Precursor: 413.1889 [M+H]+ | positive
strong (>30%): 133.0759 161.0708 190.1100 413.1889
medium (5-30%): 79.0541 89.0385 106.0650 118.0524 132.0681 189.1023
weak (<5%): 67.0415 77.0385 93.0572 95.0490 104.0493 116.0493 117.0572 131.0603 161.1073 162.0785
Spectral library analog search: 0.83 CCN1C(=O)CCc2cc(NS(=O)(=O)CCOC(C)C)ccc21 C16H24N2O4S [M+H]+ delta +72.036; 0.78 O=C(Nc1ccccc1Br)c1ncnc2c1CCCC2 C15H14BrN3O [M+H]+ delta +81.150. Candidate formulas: C23H28N2O3S (-1.1 ppm), C11H28F3N6O5P (+1.3 ppm), C17H31Cl2FN4O2 (+2.0 ppm), C31H24O (-2.6 ppm), C20H35ClF2S2 (-5.0 ppm); 62 CHNOPSFCl formulas within 5 ppm. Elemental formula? C23H28N2O3S. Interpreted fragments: 190.1100 C11H14N2O+; 189.1023 C11H13N2O+; 161.0708 C9H9N2O+; 133.0759 C8H9N2+; 132.0681 C8H8N2+; 106.0650 C7H8N+; 89.0385 C7H5+; 79.0541 C6H7+. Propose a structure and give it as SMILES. CCN1C(=O)CCc2cc(NS(=O)(=O)c3ccc(C4CCCCC4)cc3)ccc21. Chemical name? 4-CYCLOHEXYL-N-(1-ETHYL-2-OXO-1,2,3,4-TETRAHYDROQUINOLIN-6-YL)BENZENE-1-SULFONAMIDE. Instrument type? Orbitrap ID-X, MSn scans merged into one pseudo-MS2. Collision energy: merged NCE 20/40/60.
